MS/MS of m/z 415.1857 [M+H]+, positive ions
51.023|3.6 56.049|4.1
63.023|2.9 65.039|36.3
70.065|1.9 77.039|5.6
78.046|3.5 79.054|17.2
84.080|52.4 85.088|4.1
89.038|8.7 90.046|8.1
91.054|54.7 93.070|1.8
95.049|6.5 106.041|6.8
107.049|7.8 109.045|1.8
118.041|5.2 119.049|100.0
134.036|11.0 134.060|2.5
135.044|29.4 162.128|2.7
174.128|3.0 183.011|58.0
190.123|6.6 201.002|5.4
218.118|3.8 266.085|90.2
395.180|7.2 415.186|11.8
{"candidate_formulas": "C20H28F2N2O3S (-1.1 ppm), C15H31N2O9P (+4.1 ppm), C15H23F5N6O2 (-4.4 ppm); 62 CHNOPSFCl formulas within 5 ppm", "formula": "C20H28F2N2O3S", "rdbe": "7", "smiles": "Cc1ccc(S(=O)(=O)N2CCCCC2)cc1C(=O)NCC1CCC(F)(F)CC1", "instrument": "Orbitrap ID-X, MSn scans merged into one pseudo-MS2", "collision_energy": "NCE 20/30/40/60 merged"}
